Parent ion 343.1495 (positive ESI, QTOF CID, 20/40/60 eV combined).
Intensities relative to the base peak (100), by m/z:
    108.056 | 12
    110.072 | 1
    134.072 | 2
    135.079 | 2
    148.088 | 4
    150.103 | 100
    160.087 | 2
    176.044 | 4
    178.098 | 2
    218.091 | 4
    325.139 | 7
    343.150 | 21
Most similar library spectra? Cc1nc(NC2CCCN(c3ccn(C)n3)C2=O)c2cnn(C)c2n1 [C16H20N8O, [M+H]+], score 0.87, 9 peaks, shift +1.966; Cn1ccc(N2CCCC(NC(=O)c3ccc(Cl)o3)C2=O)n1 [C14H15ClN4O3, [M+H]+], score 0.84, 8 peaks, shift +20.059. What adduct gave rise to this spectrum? [M+H]+. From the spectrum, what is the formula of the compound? C14H17F3N6O. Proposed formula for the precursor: C14H18F3N6O+. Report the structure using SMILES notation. Cn1ccc(N2CCCC(Nc3ccn(CC(F)(F)F)n3)C2=O)n1. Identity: 1-(1-methyl-1H-pyrazol-3-yl)-3-{[1-(2,2,2-trifluoroethyl)-1H-pyrazol-3-yl]amino}piperidin-2-one.
